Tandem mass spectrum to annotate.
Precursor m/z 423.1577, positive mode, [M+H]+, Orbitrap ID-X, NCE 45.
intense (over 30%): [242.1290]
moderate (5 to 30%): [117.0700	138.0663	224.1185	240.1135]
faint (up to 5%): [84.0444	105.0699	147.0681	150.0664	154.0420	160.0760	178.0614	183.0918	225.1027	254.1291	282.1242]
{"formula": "C23H23ClN4O2", "smiles": "Cc1ccc(NC(=O)COc2cc(C)nc(N3CCc4ccccc4C3)n2)c(Cl)c1"}
